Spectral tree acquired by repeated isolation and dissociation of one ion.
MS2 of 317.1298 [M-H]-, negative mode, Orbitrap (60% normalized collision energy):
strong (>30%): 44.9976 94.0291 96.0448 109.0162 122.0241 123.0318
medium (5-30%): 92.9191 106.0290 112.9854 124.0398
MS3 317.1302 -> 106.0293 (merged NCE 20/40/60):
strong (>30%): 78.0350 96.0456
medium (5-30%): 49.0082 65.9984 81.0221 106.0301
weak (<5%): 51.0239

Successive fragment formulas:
C17H18FN2O3- -(C11H14FNO2)-> C6H4NO-
Formula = C17H19FN2O3
Smiles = CCOc1cn(C)c(C(=O)NCCc2ccc(F)cc2)cc1=O
